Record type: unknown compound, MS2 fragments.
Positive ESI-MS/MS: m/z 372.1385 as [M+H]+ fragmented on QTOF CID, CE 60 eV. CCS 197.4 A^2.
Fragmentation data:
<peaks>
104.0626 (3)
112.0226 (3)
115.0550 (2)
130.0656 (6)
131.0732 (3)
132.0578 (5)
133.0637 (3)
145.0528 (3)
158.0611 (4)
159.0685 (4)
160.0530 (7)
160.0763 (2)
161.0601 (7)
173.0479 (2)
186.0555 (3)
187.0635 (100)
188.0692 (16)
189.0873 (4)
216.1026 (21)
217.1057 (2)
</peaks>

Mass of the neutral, [M+H]+ basis: 372.1385 - 1.0073 = 371.1312 Da
Elemental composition C19H21N3O3S (+2.3 ppm, RDBE 11), picked from 94 formulas within 10 ppm.
So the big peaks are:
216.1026 C13H14NO2+, loss of C6H8N2OS
187.0635 C11H9NO2+, loss of C8H13N2OS
159.0685 C10H9NO+, loss of C9H13N2O2S
158.0611 C10H8NO+, loss of C9H14N2O2S
130.0656 C9H8N+, loss of C10H14N2O3S
Possible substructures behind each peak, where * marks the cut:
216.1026 *c1cc2c(OCC)cc3c(c2[nH]1)OC(C)C3
187.0635 *Oc1cc2c(c3[nH]c(*)cc13)OC(C)C2
Structure: CCOc1cc2c(c3[nH]c(C(=O)NCc4nc(C)cs4)cc13)OC(C)C2 (C19H21N3O3S).
